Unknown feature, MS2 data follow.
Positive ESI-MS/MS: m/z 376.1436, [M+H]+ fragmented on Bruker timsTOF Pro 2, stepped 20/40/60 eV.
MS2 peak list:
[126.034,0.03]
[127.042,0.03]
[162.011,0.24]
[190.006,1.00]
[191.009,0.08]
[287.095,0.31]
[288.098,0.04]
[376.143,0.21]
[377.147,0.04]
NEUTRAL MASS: 375.1350
PRECURSOR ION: C19H23ClN3O3+
FRAGMENTS: 287.095 C16H16ClN2O+; 190.006 C10H5ClNO+; 162.011 C9H5ClN+
FORMULA: C19H22ClN3O3
RDBE: 10
GROUPS: carboxylic acid, amide, tertiary amine, benzene ring, pyridine, aryl chloride
SMILES: CN(CC(=O)O)C1CCCN(C(=O)c2ccc(Cl)c3cccnc23)CC1
NAME: 2-{[1-(5-chloroquinoline-8-carbonyl)azepan-4-yl](methyl)amino}acetic acid
